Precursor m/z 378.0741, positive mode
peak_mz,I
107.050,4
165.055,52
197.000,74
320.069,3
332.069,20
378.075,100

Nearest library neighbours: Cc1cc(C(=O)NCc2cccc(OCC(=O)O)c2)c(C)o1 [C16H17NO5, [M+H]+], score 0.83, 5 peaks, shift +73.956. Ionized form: [M+H]+. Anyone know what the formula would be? C18H16ClNO6. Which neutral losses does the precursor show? CH2O2 (formic acid (or H2O + CO)) to 332.069. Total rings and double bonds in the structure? 11. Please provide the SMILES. O=C(O)COc1cccc(CNC(=O)c2cc(Cl)c3c(c2)OCCO3)c1. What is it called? 2-(3-{[(8-chloro-2,3-dihydro-1,4-benzodioxin-6-yl)formamido]methyl}phenoxy)acetic acid. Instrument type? Bruker timsTOF Pro 2. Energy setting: 20 eV. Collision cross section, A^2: 188.6.
